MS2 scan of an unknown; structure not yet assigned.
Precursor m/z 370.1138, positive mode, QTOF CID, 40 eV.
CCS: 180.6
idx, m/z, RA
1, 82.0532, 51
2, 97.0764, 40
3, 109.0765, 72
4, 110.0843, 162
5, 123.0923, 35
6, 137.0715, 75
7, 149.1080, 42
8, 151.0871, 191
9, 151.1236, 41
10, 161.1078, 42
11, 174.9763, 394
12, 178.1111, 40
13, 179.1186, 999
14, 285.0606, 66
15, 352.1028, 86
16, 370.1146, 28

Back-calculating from [M+H]+, 370.1138 - 1.0073 yields a neutral mass of 369.1065 Da.
Formula: C17H18ClF2N3O2, +2.6 ppm, RDBE 9 (one of 108 candidates at 10 ppm).
Main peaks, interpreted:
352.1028 C17H17ClF2N3O+, loss of water (H2O)
174.9763 C7H2ClF2O+, loss of C10H17N3O
161.1078 C10H13N2+, loss of C7H6ClF2NO2
151.0871 C8H11N2O+, loss of C9H8ClF2NO
137.0715 C7H9N2O+, loss of C10H10ClF2NO
110.0843 C6H10N2+, loss of C11H9ClF2NO2
109.0765 C6H9N2+, loss of C11H10ClF2NO2
97.0764 C5H9N2+, loss of C12H10ClF2NO2
82.0532 C4H6N2+, loss of C13H13ClF2NO2
So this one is 2-chloro-N-[(2S,3S)-2-(1-ethyl-1H-imidazol-2-yl)oxan-3-yl]-4,5-difluorobenzamide, C17H18ClF2N3O2, with SMILES CCn1ccnc1C1OCCCC1NC(=O)c1cc(F)c(F)cc1Cl.
